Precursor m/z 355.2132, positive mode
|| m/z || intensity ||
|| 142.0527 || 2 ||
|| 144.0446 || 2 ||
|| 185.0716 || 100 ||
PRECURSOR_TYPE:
[M+H]+
Formula:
C20H26N4O2
Fragmentation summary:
185.0716 C11H9N2O+
Sum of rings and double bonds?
10
Annotated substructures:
amide, tertiary amine, benzene ring, morpholine, pyrrolidine, pyrazole
Structure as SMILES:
CC1C(N2CCOCC2)CCN1C(=O)c1cn(C)nc1-c1ccccc1
Instrument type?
Bruker timsTOF Pro 2
Collision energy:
40 eV
CCS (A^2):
184.7
